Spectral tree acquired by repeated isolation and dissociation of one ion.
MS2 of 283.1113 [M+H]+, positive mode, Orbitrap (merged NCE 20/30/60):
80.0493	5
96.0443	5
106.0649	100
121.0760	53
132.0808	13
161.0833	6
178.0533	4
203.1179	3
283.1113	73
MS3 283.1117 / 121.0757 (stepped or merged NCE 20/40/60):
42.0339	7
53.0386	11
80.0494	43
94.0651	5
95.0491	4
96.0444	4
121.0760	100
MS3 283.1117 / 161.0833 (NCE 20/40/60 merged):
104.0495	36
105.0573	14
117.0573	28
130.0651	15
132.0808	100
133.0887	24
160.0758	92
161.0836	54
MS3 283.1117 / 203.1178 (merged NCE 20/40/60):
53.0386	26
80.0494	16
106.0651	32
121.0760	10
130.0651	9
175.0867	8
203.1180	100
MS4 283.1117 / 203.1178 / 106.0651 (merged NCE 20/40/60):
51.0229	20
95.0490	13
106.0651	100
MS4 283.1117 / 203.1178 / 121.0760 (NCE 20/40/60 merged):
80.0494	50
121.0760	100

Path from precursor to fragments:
C13H19N2O3S+, minus C6H10O3S gives C7H9N2+
C13H19N2O3S+, minus C3H8NO2S gives C10H11NO+
C13H19N2O3S+, minus CH4O2S gives C12H15N2O+, minus C5H7NO gives C7H8N+
C13H19N2O3S+, minus CH4O2S gives C12H15N2O+, minus C5H6O gives C7H9N2+
Formula	C13H18N2O3S
Smiles	CC(NC(=O)C1(S(C)(=O)=O)CCC1)c1cccnc1
